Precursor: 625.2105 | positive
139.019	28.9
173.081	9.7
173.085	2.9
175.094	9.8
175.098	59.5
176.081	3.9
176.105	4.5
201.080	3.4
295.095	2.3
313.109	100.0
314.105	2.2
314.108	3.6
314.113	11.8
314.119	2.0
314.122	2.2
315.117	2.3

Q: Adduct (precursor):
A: [2M+H]+
Q: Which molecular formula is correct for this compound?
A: C16H13FN4O2
Q: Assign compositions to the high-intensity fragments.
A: 313.109 C16H14FN4O2+; 139.019 C7H4FO2+
Q: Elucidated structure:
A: Cn1cnc(-c2ccc(NC(=O)c3ccc(O)cc3F)cc2)n1
Q: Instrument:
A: Bruker timsTOF Pro 2
Q: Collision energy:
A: 60 eV
Q: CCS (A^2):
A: 254.2
